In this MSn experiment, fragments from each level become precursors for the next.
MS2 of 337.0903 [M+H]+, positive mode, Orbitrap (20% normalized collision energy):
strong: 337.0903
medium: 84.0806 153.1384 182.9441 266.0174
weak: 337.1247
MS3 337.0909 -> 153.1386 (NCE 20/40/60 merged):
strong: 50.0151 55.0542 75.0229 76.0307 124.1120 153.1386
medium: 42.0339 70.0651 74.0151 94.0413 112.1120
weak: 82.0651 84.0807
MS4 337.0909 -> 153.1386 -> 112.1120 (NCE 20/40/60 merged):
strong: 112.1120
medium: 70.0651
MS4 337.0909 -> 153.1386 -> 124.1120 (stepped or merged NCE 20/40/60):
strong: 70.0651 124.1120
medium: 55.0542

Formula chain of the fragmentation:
C16H22BrN2O+ -(C7H5BrO)-> C9H17N2+ -(C2H3N)-> C7H14N+
C16H22BrN2O+ -(C7H5BrO)-> C9H17N2+ -(CH3N)-> C8H14N+
Formula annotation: C16H21BrN2O
Elucidated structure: O=C(c1cccc(Br)c1)N1CCC(N2CCCC2)CC1
